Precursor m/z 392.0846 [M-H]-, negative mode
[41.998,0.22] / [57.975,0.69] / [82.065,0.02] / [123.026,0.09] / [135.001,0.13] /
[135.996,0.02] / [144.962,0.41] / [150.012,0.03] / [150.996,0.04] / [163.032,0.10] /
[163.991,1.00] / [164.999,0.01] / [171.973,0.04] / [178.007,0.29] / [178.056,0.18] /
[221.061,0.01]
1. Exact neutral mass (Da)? 393.0914
2. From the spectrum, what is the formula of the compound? C18H20ClN3O3S
3. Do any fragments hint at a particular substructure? 41.998 = cyanate
4. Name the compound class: Carboxylic acids and derivatives / Amino acids, peptides, and analogues
5. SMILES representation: CC(C)CC(NC(=O)c1nc(SCc2ccccc2)ncc1Cl)C(=O)O
6. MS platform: Orbitrap ID-X
7. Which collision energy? NCE 60%
